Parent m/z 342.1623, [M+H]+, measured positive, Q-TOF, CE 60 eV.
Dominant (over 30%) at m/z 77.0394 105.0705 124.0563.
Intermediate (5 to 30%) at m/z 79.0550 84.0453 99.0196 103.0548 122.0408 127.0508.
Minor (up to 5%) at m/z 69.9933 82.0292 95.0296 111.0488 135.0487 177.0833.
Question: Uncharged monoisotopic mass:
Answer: 341.1540
Question: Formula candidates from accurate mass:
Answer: C21H24ClNO (+1.1 ppm), C19H20FN3O2 (+3.1 ppm), C16H24ClF4N (+4.9 ppm); 43 CHNOPSFCl formulas within 10 ppm
Question: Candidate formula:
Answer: C19H20FN3O2
Question: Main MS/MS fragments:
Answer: 127.0508 C5H7N2O2+; 124.0563 C7H7FN+; 122.0408 C7H5FN+; 99.0196 C3H3N2O2+; 84.0453 C4H6NO+
Question: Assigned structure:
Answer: CC(NC(=O)NC1CCN(c2ccccc2F)C1=O)c1ccccc1
